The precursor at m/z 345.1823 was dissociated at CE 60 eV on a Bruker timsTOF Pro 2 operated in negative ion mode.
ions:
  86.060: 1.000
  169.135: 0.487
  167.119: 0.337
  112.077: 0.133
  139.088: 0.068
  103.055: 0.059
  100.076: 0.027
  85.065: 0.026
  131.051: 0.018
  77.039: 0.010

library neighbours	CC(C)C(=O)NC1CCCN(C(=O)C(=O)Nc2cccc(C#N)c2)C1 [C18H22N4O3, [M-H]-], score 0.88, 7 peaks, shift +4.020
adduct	[M-H]-
formula	C19H26N2O4
fragments	169.135 C9H17N2O-, 167.119 C9H15N2O-, 139.088 C7H11N2O-, 112.077 C6H10NO-, 103.055 C8H7-, 86.060 C4H8NO-
smiles	N1(C(=O)CCc2ccccc2C(=O)O)CCCC(NC(=O)C(C)C)C1
